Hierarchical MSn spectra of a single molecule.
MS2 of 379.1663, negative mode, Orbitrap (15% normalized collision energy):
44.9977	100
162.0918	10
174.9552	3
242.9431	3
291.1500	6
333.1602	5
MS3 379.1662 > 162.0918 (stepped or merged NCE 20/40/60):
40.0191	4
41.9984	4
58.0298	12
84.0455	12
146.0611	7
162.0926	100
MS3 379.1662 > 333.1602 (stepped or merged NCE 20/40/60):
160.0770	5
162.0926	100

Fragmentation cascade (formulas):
C22H23N2O4- -(C12H11NO3)-> C10H12NO-
C22H23N2O4- -(CH2O2)-> C21H21N2O2-
How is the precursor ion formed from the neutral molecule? [M+HCOO]-
Best-fit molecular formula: C21H22N2O2
Assigned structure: CC(=O)N1C=Cc2ccccc2C1CC(=O)NC(C)c1ccccc1
